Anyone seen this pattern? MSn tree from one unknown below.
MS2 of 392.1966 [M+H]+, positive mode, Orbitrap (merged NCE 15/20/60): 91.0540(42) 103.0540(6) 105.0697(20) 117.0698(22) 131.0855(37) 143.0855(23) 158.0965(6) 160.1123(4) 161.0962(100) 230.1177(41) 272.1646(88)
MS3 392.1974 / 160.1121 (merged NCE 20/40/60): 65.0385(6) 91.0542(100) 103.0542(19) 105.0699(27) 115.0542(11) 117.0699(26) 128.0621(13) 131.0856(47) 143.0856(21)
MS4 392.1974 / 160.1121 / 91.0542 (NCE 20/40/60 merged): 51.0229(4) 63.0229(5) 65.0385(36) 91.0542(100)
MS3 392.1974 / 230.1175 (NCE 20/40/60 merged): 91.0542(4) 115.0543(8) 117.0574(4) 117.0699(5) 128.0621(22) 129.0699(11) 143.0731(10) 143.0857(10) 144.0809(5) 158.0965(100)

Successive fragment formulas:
C23H26N3O3+, minus C12H12N2O3 gives C11H14N+, minus C4H7N gives C7H7+
C23H26N3O3+, minus C9H10N2O gives C14H16NO2+
1. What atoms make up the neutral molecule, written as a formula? C23H25N3O3
2. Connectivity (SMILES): N#Cc1cccnc1OC1CCN(C(=O)C2(c3ccccc3)CCOCC2)CC1
